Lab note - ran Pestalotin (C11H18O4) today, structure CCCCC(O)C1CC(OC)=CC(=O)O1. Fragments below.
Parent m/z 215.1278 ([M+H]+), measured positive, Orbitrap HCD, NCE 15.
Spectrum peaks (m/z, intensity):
#;ProductMz;Height
1;197.118;1000
2;153.128;199
3;85.065;128
4;169.123;128
5;215.128;116
6;137.096;115
7;151.112;74
8;141.055;57
9;57.070;56
10;113.060;54
11;119.086;36
12;95.086;35
